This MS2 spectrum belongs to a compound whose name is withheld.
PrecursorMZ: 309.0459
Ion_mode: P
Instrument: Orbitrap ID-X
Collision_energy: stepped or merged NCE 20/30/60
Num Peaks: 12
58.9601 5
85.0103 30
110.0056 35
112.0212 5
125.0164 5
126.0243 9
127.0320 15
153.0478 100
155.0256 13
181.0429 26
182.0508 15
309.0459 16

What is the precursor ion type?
[M+H]+
Neutral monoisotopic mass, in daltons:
308.0386
What's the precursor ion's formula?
C14H14ClN2O2S+
Can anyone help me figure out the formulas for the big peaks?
182.0508 C8H10N2OS+; 181.0429 C8H9N2OS+; 155.0256 C8H8ClO+; 153.0478 C7H9N2S+; 127.0320 C5H7N2S+; 126.0243 C5H6N2S+; 110.0056 C5H4NS+; 85.0103 C4H5S+
Identify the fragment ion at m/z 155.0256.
C8H8ClO+
The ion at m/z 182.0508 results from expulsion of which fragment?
C6H4ClO
Give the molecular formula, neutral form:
C14H13ClN2O2S
What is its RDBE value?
9
Which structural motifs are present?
amide, benzene ring, thiophene, aryl chloride
Give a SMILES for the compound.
CC(Oc1ccc(Cl)cc1)C(=O)NN=Cc1ccsc1
